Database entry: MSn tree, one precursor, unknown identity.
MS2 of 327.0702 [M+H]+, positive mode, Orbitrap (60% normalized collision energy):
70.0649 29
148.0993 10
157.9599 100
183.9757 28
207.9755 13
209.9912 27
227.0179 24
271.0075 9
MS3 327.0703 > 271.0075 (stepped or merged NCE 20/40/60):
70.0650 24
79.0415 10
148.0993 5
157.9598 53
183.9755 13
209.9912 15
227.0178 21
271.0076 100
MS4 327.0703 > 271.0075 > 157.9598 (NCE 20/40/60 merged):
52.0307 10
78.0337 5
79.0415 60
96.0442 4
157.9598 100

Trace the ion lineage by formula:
C14H20BrN2O2+ -(C4H8)-> C10H12BrN2O2+ -(C5H7NO2)-> C5H5BrN+
FORMULA	C14H19BrN2O2
NAME	(R)-tert-butyl 2-(5-bromopyridin-3-yl)pyrrolidine-1-carboxylate
SMILES	CC(C)(C)OC(=O)N1CCCC1c1cncc(Br)c1
